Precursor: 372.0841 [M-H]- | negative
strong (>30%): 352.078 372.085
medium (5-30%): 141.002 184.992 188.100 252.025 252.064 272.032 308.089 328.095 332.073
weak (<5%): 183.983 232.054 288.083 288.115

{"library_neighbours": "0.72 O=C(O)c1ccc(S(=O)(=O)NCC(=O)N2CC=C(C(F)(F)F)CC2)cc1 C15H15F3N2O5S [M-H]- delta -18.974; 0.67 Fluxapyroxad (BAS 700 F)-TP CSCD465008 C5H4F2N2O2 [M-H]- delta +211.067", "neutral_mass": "373.0908", "formula": "C15H17F2N3O4S", "fragments": "352.078 C15H15FN3O4S-, 252.064 C8H12F2N3O2S-, 184.992 C7H5O4S-", "neutral_losses": "FH (hydrogen fluoride) to 352.078", "smiles": "N(c1cn(CC(C)C)nc1C(F)F)S(=O)(=O)c1cccc(C(=O)O)c1", "instrument": "Bruker timsTOF Pro 2", "collision_energy": "20 eV", "ccs": "182.4"}
